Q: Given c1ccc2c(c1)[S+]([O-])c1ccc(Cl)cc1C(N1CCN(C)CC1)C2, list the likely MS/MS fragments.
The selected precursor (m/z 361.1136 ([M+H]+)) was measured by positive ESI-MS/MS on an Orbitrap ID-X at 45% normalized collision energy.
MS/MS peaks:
58.0649 19 C3H8N+
70.0649 2 C4H8N+
99.0914 12 C5H11N2+
100.0992 5 C5H12N2+
101.1070 98 C5H13N2+
178.0775 14 C14H10+
209.0419 3 C14H9S+
212.0386 100 C14H9Cl+
213.0465 30 C14H10Cl+
244.0107 39 C14H9ClS+
261.0133 77 C14H10ClOS+
361.1131 4 C19H22ClN2OS+
